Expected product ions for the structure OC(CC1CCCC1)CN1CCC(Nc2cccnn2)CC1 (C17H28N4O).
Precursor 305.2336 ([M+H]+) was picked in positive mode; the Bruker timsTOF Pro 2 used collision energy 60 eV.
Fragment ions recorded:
67.0542   0.48
69.0693   0.11
70.0664   0.12
79.0534   0.25
81.0433   0.14
81.0702   0.28
82.0658   0.15
84.0799   0.63
95.0857   0.21
96.0561   0.26
96.0804   0.20
98.0968   0.41
108.0562   1.00
134.0707   0.83
148.0880   0.22
162.1039   0.32
